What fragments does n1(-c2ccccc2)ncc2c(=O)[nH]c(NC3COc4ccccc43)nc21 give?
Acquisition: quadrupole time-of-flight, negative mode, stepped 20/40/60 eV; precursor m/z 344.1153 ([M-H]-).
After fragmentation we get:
{107.051, 0.207} C7H7O- / {117.035, 0.027} C8H5O- / {134.061, 0.033} C8H8NO-
{141.046, 0.105} / {159.056, 0.143} / {183.068, 0.170} C10H7N4-
{226.074, 0.723} C11H8N5O- / {250.074, 0.037} C13H8N5O- / {342.101, 0.027}
{344.116, 1.000} C19H14N5O2-
